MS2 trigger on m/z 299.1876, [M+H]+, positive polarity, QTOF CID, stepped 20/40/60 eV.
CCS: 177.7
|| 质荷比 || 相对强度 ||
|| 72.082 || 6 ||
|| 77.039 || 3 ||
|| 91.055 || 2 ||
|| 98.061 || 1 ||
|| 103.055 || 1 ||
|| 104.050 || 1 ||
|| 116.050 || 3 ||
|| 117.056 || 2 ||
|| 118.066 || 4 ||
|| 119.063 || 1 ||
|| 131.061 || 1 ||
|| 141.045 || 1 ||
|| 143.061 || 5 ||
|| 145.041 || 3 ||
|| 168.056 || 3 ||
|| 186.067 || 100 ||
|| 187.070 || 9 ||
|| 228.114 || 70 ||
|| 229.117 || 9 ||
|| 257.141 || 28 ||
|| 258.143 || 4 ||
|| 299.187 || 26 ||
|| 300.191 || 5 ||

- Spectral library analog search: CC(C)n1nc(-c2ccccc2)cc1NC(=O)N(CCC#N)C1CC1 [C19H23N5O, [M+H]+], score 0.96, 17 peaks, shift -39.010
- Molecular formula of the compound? C17H22N4O
- Ion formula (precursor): C17H23N4O+
- Key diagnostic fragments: 77.039 = phenyl
- Substructures: urea, benzene ring, pyrrolidine, pyrazole
- Inferred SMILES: CC(C)n1nc(-c2ccccc2)cc1NC(=O)N1CCCC1
